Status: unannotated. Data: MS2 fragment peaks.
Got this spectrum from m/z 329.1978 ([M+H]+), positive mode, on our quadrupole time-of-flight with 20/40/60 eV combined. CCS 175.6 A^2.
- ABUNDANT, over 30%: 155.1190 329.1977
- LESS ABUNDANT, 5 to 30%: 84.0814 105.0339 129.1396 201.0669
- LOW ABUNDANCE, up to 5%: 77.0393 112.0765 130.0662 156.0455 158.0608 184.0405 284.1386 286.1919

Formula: C18H24N4O2
Smiles: c1ccccc1-c1onc(C)c1NC(=O)N1CCC(CN(C)C)C1
